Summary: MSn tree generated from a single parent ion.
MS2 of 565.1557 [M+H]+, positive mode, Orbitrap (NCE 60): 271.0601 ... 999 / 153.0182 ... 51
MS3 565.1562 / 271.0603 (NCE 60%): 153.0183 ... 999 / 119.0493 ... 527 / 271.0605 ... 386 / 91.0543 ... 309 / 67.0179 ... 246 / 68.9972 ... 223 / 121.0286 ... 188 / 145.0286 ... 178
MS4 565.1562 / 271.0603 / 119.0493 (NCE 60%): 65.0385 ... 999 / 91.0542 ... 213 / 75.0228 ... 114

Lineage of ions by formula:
C26H29O14+, minus C11H18O9 gives C15H11O5+, minus C7H4O4 gives C8H7O+
Q: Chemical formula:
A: C26H28O14
Q: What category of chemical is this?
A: Flavonoid glycosides
Q: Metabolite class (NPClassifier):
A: Shikimates and Phenylpropanoids / Flavonoids
Q: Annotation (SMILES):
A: O(c1cc(O)c2c(=O)cc(-c3ccc(O)cc3)oc2c1)C1OC(CO)C(O)C(O)C1OC1OCC(O)(CO)C1O
Q: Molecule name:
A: apiin
Q: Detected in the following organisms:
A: Petroselinum crispum, Linum salsoloides, Limonium axillare, among others
